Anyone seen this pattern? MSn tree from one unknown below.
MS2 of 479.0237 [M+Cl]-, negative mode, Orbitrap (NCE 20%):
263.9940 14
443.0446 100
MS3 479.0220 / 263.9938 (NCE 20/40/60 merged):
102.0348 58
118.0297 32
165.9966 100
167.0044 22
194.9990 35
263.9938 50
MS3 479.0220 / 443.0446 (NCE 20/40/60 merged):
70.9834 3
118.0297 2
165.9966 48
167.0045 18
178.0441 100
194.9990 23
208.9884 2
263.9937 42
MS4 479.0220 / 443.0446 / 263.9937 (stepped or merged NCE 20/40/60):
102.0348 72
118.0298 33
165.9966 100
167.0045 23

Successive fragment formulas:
C17H15ClF3N4O3S2-, minus ClH gives C17H14F3N4O3S2-
1. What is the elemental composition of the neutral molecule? C17H15F3N4O3S2
2. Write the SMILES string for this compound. Cc1nnc2sc(C(=O)NCc3ccc(S(=O)(=O)C(F)(F)F)cc3)c(N)c2c1C
